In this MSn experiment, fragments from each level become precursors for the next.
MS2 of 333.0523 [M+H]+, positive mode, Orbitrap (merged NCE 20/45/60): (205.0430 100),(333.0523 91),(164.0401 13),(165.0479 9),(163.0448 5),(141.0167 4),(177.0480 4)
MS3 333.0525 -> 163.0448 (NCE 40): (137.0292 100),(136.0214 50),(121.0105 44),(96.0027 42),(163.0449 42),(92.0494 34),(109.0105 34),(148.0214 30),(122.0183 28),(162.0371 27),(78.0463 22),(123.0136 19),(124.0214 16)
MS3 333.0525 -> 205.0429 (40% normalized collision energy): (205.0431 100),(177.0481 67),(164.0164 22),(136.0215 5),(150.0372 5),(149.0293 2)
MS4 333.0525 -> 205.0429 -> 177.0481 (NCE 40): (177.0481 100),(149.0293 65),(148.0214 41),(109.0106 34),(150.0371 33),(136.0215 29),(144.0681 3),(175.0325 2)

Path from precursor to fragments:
C16H14FN2OS2+ -(C6H5FS)-> C10H9N2OS+ -(CO)-> C9H9N2S+
- Identify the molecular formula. C16H13FN2OS2
- What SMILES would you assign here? Cc1nc2cc(NC(=O)CSc3ccc(F)cc3)ccc2s1
